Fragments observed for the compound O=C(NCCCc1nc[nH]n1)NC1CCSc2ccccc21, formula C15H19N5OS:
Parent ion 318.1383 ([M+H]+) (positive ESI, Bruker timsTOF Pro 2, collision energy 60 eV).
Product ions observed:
82.0406:11[C3H4N3+] 105.0703:7[C8H9+] 110.0718:35[C5H8N3+] 115.0547:45[C9H7+] 116.0625:100[C9H8+] 134.0187:21[C8H6S+] 147.0270:3[C9H7S+] 149.0425:16[C9H9S+]
Ion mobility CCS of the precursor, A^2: 176.6
